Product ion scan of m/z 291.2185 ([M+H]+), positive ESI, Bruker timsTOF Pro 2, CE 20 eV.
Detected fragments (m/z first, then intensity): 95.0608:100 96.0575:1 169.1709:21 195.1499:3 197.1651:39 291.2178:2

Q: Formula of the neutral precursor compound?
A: C16H26N4O
Q: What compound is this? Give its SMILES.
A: Cc1n[nH]cc1CN1CCNC(=O)C1CC1CCCCC1
